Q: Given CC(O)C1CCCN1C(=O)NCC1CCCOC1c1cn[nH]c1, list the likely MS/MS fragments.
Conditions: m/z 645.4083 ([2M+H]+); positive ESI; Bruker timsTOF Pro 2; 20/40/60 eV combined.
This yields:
98.0971 9 C6H12N+
121.0765 4 C7H9N2+
142.0868 76 C7H12NO2+
147.0916 3 C9H11N2+
153.1024 6 C8H13N2O+
159.1141 11 C7H15N2O2+
165.1028 5 C9H13N2O+
171.1134 41 C8H15N2O2+
323.2076 100 C16H27N4O3+
CCS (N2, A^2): 259.7
